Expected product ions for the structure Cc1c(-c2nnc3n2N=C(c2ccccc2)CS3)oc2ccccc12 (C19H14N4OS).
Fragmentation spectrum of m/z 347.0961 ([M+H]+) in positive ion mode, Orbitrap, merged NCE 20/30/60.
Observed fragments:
# m/z	height (%)	Ion
59.990	7
87.001	7
103.054	4	C8H7+
131.049	8	C9H7O+
157.052	12
158.060	12
172.063	5
185.071	6
216.035	22
244.054	100	C12H10N3OS+
347.096	67	C19H15N4OS+
